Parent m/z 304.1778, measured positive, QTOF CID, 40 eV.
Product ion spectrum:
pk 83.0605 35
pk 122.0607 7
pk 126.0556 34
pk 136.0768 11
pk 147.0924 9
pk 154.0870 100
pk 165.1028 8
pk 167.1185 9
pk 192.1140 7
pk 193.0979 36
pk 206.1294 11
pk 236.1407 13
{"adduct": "[M+H]+", "formula": "C15H21N5O2", "groups": "amide; imidazole", "smiles": "Cn1ccnc1C1OCCCC1C(=O)NCCn1ccnc1"}
